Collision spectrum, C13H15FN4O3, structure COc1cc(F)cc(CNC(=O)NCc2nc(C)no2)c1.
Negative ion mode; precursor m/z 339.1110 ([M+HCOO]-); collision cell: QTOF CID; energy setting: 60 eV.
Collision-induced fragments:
Strong (above 30% of base peak): m/z 71.024, 89.025, 97.003, 110.016, 117.021, 164.017, 165.022
CCS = 178.3
